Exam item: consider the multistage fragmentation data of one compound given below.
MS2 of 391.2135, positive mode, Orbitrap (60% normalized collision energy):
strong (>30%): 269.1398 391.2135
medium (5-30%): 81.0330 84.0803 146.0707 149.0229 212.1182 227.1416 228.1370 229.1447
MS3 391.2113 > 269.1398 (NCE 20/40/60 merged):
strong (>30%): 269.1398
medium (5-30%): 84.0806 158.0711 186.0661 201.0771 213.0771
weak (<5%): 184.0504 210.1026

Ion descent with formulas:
C23H27N4O2+ -(C8H10O)-> C15H17N4O+
1. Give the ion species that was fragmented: [M+H]+
2. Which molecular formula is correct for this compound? C23H26N4O2
3. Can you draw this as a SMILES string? COc1ccc(CCC(=O)Nc2ccc3ncnc(N4CCCCC4)c3c2)cc1
4. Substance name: 3-(4-METHOXYPHENYL)-N-[4-(PIPERIDIN-1-YL)QUINAZOLIN-6-YL]PROPANAMIDE
